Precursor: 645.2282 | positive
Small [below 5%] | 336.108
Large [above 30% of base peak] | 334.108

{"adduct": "[2M+Na]+", "neutral_mass": "311.1191", "formula": "C15H21NO4S", "instrument": "Bruker timsTOF Pro 2", "collision_energy": "40 eV", "ccs": "241.5"}
